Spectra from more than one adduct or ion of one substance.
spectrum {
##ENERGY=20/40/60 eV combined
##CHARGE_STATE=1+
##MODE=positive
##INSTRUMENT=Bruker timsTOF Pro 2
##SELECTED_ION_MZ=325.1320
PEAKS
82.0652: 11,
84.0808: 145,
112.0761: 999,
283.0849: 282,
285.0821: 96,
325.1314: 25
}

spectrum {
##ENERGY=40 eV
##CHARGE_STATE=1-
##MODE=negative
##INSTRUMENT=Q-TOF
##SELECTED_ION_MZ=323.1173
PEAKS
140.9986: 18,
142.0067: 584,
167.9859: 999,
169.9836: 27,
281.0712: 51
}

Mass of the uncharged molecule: 324.1247 from 325.1320 as [M+H]+; 324.1246 from 323.1173 as [M-H]-.
1. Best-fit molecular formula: C16H21ClN2O3
2. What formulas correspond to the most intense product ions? from the [M+H]+ precursor, 283.0849 C13H16ClN2O3+; 112.0761 C6H10NO+; 84.0808 C5H10N+
3. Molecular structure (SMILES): CC(C)Oc1c(Cl)cccc1NC(=O)C1CCCC(=O)N1C
